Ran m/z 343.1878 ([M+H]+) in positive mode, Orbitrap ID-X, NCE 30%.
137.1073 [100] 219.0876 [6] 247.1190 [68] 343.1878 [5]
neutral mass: 342.1804
formula: C17H22N6O2
precursor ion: C17H23N6O2+
name: 2-{[3-(3,5-dimethyl-1H-pyrazol-1-yl)propyl]amino}-3-ethyl-3H-imidazo[4,5-b]pyridine-6-carboxylic acid
smiles: Cc1cc(C)nn1CCCNc1nc2cc(C(=O)O)cnc2n1CC
